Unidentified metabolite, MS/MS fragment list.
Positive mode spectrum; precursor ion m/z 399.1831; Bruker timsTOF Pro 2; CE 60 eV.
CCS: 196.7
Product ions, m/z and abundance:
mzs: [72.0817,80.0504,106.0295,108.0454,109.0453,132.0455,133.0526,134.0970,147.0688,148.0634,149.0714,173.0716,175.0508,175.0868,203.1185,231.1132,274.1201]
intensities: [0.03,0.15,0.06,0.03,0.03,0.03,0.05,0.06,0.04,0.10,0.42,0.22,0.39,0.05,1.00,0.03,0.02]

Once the [M+H]+ adduct is accounted for, M = 399.1831 - 1.0073 = 398.1758 Da.
Of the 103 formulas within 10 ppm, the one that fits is C21H23FN4O3 (+1.0 ppm, RDBE 12).
With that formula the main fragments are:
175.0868 C10H11N2O+, loss of C11H13FN2O2
149.0714 C8H9N2O+, loss of C13H15FN2O2
148.0634 C8H8N2O+, loss of C13H16FN2O2
Parts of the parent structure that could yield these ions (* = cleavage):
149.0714 *Nc1ccc2nc(C)oc2c1
148.0634 *Nc1ccc2nc(C)oc2c1
Record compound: 2-({[(4-fluorophenyl)methyl]carbamoyl}amino)-N-(2-methyl-1,3-benzoxazol-6-yl)pentanamide [C21H23FN4O3] c1cc(NC(=O)C(CCC)NC(=O)NCc2ccc(F)cc2)cc2oc(C)nc12
